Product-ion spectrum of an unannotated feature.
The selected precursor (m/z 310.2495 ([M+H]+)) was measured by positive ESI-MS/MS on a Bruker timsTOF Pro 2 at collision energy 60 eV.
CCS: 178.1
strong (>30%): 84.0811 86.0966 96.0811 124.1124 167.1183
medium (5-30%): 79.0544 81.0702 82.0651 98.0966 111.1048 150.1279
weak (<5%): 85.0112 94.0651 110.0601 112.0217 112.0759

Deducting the [M+H]+ adduct from the precursor gives 310.2495 - 1.0073 = 309.2422 Da.
We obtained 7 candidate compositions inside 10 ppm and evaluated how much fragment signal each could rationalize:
C10H31N9S -0.3 ppm, 35%
C17H31N3O2 +1.9 ppm, 99%
C10H28FN9O +6.9 ppm, 35%
C12H29F2N7 -9.8 ppm, 35%
C15H30F3N3 +9.8 ppm, 35%
Fragment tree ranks C17H31N3O2 first (+1.9 ppm, RDBE 4).
Which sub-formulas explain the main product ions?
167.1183 C9H15N2O+, loss of C8H17NO
124.1124 C8H14N+, loss of C9H18N2O2
111.1048 C7H13N+, loss of C10H19N2O2
96.0811 C6H10N+, loss of C11H22N2O2
86.0966 C5H12N+, loss of C12H20N2O2
84.0811 C5H10N+, loss of C12H22N2O2; tetrahydropyridinium (piperidine type)
81.0702 C6H9+, loss of C11H23N3O2
Substructure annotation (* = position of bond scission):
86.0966 *N1CCCCC1
84.0811 *N1CCCCC1
81.0702 *C1CCC(*)CC1
Identified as C1(O)CCC(NC(=O)N2CCC(N3CCCCC3)CC2)CC1 (molecular formula C17H31N3O2).
